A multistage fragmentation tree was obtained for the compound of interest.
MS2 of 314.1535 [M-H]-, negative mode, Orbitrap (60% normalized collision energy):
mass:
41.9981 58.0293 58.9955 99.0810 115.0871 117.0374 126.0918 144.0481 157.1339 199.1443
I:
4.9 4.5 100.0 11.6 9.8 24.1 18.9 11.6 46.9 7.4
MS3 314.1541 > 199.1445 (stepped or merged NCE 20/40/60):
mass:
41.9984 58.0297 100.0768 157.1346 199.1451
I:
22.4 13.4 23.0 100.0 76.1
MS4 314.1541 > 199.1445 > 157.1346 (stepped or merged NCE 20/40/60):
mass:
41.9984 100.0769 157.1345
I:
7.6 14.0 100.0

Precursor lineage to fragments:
C14H24N3O3S- -(C4H5NOS)-> C10H19N2O2- -(C2H2O)-> C8H17N2O-
1. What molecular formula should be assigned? C14H25N3O3S
2. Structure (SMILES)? CC(=O)NCCCNC(=O)C1CSCN1C(=O)C(C)(C)C
